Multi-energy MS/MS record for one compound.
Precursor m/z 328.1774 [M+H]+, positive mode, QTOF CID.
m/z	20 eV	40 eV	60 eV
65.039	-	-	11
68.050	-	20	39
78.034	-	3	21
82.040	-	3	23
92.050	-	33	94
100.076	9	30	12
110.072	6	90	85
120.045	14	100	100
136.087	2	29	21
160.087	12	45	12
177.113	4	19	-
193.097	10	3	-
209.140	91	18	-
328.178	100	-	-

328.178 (C17H22N5O2+) dominates at low energy and 120.045 (C7H6NO+) at high energy.
Proposed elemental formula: C17H21N5O2. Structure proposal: COC1CC(c2nc(C3CC3)n[nH]2)N(C(=O)Cc2cccnc2)C1.
